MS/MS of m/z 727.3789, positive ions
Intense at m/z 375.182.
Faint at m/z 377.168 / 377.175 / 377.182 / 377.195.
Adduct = [2M+Na]+
Formula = C17H28N4O2S
Instrument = Bruker timsTOF Pro 2
Collision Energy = 20 eV
Ccs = 284.4
